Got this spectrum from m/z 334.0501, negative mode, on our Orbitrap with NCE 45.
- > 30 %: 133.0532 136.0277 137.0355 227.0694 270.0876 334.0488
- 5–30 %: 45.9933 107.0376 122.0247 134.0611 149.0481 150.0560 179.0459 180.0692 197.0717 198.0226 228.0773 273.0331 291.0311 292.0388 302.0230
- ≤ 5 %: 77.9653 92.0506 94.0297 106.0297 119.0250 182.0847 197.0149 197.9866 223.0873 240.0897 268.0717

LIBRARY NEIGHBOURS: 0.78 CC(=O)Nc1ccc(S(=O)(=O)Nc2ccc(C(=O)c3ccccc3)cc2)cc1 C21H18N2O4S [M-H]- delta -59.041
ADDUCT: [M-H]-
FORMULA: C14H13N3O5S
CLASS: Benzene and substituted derivatives / Sulfanilides
SMILES: CC(=O)Nc1ccc(S(=O)(=O)Nc2ccc([N+](=O)[O-])cc2)cc1
NAME: sulfanitran
